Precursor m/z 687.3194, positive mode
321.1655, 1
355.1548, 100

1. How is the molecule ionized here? [2M+Na]+
2. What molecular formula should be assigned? C17H21FN4O2
3. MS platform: Bruker timsTOF Pro 2
4. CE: 40 eV
5. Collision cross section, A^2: 272.5
